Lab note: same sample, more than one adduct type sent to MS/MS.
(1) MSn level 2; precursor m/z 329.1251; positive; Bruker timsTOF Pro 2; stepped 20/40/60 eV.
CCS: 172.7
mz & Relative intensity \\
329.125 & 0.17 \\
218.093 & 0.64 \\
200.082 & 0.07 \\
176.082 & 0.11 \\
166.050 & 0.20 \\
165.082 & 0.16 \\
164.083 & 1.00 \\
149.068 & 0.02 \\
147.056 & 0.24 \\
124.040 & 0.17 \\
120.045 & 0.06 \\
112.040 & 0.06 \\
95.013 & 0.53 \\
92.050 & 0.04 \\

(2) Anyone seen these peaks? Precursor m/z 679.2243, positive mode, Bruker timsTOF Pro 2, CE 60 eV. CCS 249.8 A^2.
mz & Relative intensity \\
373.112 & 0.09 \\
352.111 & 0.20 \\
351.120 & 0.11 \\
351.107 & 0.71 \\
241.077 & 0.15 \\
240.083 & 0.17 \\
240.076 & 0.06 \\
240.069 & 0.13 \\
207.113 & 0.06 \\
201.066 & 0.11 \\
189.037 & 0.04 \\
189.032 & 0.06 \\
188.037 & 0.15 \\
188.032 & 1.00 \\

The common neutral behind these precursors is 328.1178 from 329.1251 as [M+H]+, 328.1175 from 679.2243 as [2M+Na]+.
Formula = C16H16N4O4
Fragments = from the [2M+Na]+ precursor, 351.107 C16H16N4NaO4+; 201.066 C11H9N2O2+; 188.032 C8H7NNaO3+
Smiles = Cc1oc2ncnc(NC(=O)CCNC(=O)c3ccco3)c2c1C
